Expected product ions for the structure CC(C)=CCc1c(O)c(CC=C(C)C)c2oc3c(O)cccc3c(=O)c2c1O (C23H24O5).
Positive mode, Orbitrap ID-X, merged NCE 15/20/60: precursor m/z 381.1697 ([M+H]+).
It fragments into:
269.0445:100[C15H9O5+] 325.1069:64[C19H17O5+] 381.1696:12[C23H25O5+]
